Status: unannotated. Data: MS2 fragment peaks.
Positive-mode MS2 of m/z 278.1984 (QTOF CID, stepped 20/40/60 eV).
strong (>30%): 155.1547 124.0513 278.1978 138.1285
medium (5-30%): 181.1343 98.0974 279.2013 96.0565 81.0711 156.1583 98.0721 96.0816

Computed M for [M+H]+: 278.1984 - 1.0073 = 277.1911
Of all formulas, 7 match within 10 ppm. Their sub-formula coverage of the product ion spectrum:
C11H24FN5O2 -1.0 ppm, 52%
C12H28N3O2P -2.9 ppm, 52%
C14H23N5O +3.1 ppm, 94%
Most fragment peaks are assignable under C14H23N5O, so it is kept (+3.1 ppm, RDBE 6).
Product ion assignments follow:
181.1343 C10H17N2O+, loss of C4H7N3
155.1547 C9H19N2+, loss of C5H5N3O
138.1285 C9H16N+, loss of C5H8N4O
124.0513 C5H6N3O+, loss of C9H18N2
98.0974 C6H12N+, loss of C8H12N4O
98.0721 C4H8N3+, loss of C10H16N2O
96.0816 C6H10N+, loss of C8H14N4O
96.0565 C4H6N3+, loss of C10H18N2O
81.0711 C6H9+, loss of C8H15N5O
Candidate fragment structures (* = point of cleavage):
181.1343 *C(=O)NCC1CCCCN1C1CC1
155.1547 *NCC1CCCCN1C1CC1
138.1285 *CC1CCCCN1C1CC1
124.0513 *C(=O)Nc1ccn(C)n1
Taken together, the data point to 1-[(1-cyclopropylpiperidin-2-yl)methyl]-3-(1-methyl-1H-pyrazol-3-yl)urea (C14H23N5O; Cn1ccc(NC(=O)NCC2CCCCN2C2CC2)n1).
